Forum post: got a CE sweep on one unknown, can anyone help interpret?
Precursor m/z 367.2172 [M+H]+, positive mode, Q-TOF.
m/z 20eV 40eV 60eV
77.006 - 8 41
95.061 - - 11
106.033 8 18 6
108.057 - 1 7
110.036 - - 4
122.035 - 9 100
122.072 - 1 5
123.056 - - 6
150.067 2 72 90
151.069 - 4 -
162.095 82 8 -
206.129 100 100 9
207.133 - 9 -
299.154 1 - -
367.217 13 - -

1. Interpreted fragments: 206.129 C11H16N3O+; 162.095 C7H16NOS+; 150.067 C7H8N3O+; 106.033 C3H8NOS+; 95.061 C5H7N2+; 77.006 C2H5OS+
2. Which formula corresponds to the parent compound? C18H30N4O2S
3. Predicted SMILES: CC(C)Cn1ncc(NC(=O)N2CCS(=O)C(C)(C)CC2)c1C1CC1
